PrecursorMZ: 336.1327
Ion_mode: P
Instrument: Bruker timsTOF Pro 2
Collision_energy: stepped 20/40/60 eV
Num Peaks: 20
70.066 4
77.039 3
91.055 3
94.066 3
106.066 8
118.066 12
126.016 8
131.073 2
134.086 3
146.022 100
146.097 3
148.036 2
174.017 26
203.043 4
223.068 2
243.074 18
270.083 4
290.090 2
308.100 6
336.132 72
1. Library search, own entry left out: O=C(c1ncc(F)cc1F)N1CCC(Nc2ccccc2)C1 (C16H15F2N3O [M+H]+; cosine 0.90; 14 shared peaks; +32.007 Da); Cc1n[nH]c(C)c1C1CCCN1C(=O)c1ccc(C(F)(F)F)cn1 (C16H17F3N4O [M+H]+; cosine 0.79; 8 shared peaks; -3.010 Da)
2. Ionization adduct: [M+H]+
3. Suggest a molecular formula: C17H16F3N3O
4. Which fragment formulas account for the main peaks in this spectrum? 243.074 C11H10F3N2O+; 174.017 C7H3F3NO+; 146.022 C6H3F3N+
5. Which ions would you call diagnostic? 77.039 = phenyl, 70.066 = pyrrolinium (proline/pyrrolidine immonium)
6. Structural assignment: O=C(c1ncccc1C(F)(F)F)N1CCC(Nc2ccccc2)C1
